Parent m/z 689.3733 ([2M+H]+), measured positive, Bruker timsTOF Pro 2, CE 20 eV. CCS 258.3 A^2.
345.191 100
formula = C16H23F3N4O
precursor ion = C32H47F6N8O2+
